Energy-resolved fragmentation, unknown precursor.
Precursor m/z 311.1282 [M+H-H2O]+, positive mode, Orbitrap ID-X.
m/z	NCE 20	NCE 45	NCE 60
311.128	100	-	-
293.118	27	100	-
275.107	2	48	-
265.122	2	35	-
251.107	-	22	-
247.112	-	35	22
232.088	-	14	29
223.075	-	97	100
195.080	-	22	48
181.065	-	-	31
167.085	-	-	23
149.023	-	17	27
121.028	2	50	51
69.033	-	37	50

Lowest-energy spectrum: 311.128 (C19H19O4+) on top. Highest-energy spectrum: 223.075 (C15H11O2+) on top.
Question: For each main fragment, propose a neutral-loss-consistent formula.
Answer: 293.118 C19H17O3+; 275.107 C19H15O2+; 265.122 C18H17O2+; 251.107 C17H15O2+; 247.112 C18H15O+; 232.088 C17H12O+; 223.075 C15H11O2+; 195.080 C14H11O+
Question: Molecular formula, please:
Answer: C19H20O5
Question: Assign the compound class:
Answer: Benzenoids / Tetralins
Question: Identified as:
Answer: Panglimycin C
Question: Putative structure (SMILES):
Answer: C1(C)CC(=O)C2=C(CCC3(O)C2C(=O)c2cccc(O)c2C3O)C1
